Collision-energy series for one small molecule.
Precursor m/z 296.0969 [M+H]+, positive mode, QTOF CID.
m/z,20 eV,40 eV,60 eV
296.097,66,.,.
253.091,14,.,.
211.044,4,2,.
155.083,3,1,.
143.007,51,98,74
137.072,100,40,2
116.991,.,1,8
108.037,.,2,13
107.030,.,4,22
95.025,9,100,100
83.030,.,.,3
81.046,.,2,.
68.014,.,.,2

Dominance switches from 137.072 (C7H9N2O+) to 95.025 (C4H3N2O+) across the collision energy range.
Q: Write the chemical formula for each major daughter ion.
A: 143.007 C7H5ClF+; 137.072 C7H9N2O+; 108.037 C7H5F+; 107.030 C7H4F+; 95.025 C4H3N2O+
Q: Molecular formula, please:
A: C14H15ClFN3O
Q: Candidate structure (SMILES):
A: CC(C)n1cnc(C(=O)NCc2ccc(Cl)cc2F)c1
